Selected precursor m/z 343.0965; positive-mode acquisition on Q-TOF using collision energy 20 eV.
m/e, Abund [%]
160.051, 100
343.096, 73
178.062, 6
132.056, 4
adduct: [M+H]+
formula: C17H15ClN4O2
fragments: 160.051 C8H6N3O+, 132.056 C7H6N3+
name: 8-chloro-2-methyl-4-{3-methyl-3H-imidazo[4,5-b]pyridine-7-carbonyl}-3,4-dihydro-2H-1,4-benzoxazine
smiles: O=C(c1ccnc2c1ncn2C)N1CC(C)Oc2c(Cl)cccc21
